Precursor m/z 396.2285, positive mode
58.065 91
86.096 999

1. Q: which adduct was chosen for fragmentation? [M+H]+
2. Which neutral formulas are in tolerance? C15H31ClFN7O2 (+0.1 ppm), C23H29N3O3 (+0.8 ppm), C16H35ClN5O2P (-1.2 ppm), C11H29F4N9S (+2.4 ppm), C13H30FN9O2S (-3.8 ppm); 26 CHNOPSFCl formulas within 5 ppm
3. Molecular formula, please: C23H29N3O3
4. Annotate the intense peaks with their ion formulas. 86.096 C5H12N+; 58.065 C3H8N+
5. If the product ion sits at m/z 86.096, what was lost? C18H18N2O3
6. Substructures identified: amide, tertiary amine, carbamate, benzene ring
7. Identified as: CINPA1
8. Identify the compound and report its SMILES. c1ccc2c(c1)CCc1ccc(NC(=O)OCC)cc1N2C(=O)CN(CC)CC
9. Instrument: Orbitrap ID-X
10. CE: NCE 60%
